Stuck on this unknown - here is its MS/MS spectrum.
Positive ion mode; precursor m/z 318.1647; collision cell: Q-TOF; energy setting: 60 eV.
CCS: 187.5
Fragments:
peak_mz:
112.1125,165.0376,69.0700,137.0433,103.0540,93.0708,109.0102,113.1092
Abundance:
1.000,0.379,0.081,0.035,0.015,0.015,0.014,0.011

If [M+H]+ is correct, the neutral compound is 318.1647 - 1.0073 = 317.1574 Da.
Tolerance 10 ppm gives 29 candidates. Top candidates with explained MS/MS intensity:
C14H24FN3O2S +0.3 ppm, 100%
C12H18F3N7 -0.5 ppm, 99%
C17H23N3OS +3.9 ppm, 100%
Both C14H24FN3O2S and C17H23N3OS rationalize the MS/MS pattern to the same extent, and the correct formula is C17H23N3OS (+3.9 ppm, RDBE 8).
Breaking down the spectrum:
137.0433 C8H9S+, loss of C9H15N3O
112.1125 C7H14N+, loss of C10H10N2OS
69.0700 C5H9+, loss of C12H15N3OS
Bond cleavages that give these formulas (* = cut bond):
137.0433 *c1cc2c(s1)CCCC2
112.1125 *CN(C)CC1CCC1
69.0700 *CC1CCC1
Correct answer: CN(Cc1nnc(-c2cc3c(s2)CCCC3)o1)CC1CCC1 with formula C17H23N3OS
